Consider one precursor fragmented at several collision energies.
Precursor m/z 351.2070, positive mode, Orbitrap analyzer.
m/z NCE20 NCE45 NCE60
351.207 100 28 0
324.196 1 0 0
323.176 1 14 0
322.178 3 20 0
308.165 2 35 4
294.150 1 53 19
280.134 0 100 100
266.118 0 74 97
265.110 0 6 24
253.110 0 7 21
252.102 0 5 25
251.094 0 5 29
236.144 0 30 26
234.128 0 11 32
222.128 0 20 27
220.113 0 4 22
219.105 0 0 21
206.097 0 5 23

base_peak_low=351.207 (C22H27N2O2+); base_peak_high=280.134 (C18H18NO2+)
Adduct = [M+H]+
Fragments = 323.176 C20H23N2O2+, 308.165 C20H22NO2+, 294.150 C19H20NO2+, 280.134 C18H18NO2+, 266.118 C17H16NO2+, 265.110 C17H15NO2+, 253.110 C16H15NO2+, 252.102 C16H14NO2+
Formula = C22H26N2O2
Smiles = c1cccc2c1c1c3n2C(C(=O)OCC)=CC2(CC)CCCN(CC1)C32
Name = vinpocetine
